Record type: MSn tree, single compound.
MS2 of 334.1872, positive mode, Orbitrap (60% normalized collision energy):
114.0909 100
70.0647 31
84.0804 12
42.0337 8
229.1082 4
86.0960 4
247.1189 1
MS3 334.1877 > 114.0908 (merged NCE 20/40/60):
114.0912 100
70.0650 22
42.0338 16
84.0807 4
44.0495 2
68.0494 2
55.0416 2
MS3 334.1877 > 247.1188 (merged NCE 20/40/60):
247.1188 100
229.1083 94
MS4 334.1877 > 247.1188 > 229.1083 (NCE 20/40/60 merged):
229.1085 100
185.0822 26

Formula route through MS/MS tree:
C16H24N5O3+ -(C10H12N4O2)-> C6H12NO+
C16H24N5O3+ -(C4H9NO)-> C12H15N4O2+ -(H2O)-> C12H13N4O+
Adduct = [M+H]+
Formula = C16H23N5O3
Smiles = Cc1cnc2c(c1NCCN1CCOCC1)c(=O)n(C)c(=O)n2C
